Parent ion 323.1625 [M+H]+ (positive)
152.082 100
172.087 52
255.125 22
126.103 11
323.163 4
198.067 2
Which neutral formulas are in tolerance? C16H22F4O2 (-1.1 ppm), C14H27O6P (+2.2 ppm), C17H18N6O (+3.1 ppm), C19H27ClS (+9.4 ppm); 38 CHNOPSFCl formulas within 10 ppm
Which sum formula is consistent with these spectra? C17H18N6O
Q: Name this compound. 3-[3-(1H-imidazol-1-yl)propyl]-1-(6-phenylpyridazin-3-yl)urea
Proposed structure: O=C(NCCCn1ccnc1)Nc1ccc(-c2ccccc2)nn1
Which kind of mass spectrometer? Bruker timsTOF Pro 2
Energy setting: 20 eV
CCS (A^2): 185.8
